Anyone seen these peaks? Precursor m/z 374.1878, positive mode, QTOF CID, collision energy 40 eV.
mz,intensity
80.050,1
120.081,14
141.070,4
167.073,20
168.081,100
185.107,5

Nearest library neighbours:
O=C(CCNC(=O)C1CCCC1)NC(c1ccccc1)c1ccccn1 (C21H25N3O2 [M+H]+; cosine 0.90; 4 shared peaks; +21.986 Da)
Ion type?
[M+H]+
Calculate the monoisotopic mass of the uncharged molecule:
373.1790
Formulas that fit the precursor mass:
C11H27N5O9 (-0.9 ppm), C17H31ClF3NS (-3.4 ppm), C23H23N3O2 (+4.0 ppm), C15H24F5N3O2 (+4.4 ppm); 70 CHNOPSFCl formulas within 10 ppm
Chemical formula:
C23H23N3O2
Any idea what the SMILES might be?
CC(=O)NC(Cc1ccccc1)C(=O)NC(c1ccccc1)c1cccnc1
